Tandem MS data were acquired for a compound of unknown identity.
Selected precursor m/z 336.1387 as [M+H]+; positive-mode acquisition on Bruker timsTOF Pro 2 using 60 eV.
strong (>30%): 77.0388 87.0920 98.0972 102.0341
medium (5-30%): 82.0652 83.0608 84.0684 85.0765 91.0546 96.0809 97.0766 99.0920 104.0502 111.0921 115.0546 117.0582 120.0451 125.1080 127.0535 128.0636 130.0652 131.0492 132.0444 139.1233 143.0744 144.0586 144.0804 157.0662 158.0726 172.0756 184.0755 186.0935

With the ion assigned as [M+H]+, the free molecule has mass 336.1387 - 1.0073 = 335.1314.
formula_candidates=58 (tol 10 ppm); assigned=C16H21N3O3S; error=+3.2 ppm; rdbe=8
Fragment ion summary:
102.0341 C7H4N+, loss of C9H18N2O3S
99.0920 C5H11N2+, loss of C11H11NO3S
98.0972 C6H12N+, loss of C10H10N2O3S
87.0920 C4H11N2+, loss of C12H11NO3S
77.0388 C6H5+, loss of C10H17N3O3S; phenyl
Observed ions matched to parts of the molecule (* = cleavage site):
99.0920 *CN1CCN(*)CC1
87.0920 *N1CCN(*)CC1
So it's O=S(=O)(Cc1noc2ccccc12)N1CCN(CC2CC2)CC1, which fits C16H21N3O3S.
